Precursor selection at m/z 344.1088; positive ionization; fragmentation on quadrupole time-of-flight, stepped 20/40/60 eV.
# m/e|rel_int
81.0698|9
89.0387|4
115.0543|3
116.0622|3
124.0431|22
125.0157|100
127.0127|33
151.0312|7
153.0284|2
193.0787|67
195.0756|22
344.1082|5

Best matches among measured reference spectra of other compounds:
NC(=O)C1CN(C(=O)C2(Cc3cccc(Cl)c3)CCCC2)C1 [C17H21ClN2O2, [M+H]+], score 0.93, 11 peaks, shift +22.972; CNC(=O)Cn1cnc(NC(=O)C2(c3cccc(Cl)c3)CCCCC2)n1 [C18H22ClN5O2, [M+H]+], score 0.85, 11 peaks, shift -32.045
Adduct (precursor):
[M+H]+
Which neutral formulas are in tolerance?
C13H23ClFNO4S (-1.5 ppm), C16H22ClNO3S (+1.8 ppm), C15H22NO4PS (+2.4 ppm); 76 CHNOPSFCl formulas within 10 ppm
State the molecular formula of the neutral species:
C16H22ClNO3S
Can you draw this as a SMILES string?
CS(=O)(=O)CCNC(=O)C1(c2cccc(Cl)c2)CCCCC1
